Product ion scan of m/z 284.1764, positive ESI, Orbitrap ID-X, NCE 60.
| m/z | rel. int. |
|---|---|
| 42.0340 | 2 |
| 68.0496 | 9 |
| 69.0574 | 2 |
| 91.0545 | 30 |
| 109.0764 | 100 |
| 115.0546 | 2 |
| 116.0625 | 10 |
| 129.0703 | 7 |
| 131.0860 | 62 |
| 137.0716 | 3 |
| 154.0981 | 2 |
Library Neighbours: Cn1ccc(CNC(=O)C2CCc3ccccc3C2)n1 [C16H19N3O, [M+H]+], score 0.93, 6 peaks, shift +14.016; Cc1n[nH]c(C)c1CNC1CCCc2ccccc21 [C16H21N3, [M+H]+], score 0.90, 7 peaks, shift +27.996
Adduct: [M+H]+
Neutral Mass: 283.1685
Formula: C17H21N3O
Fragments: 131.0860 C10H11+, 116.0625 C9H8+, 109.0764 C6H9N2+, 91.0545 C7H7+, 68.0496 C4H6N+
Smiles: Cc1ccc2c(c1)CCC2NC(=O)Cc1c(C)n[nH]c1C
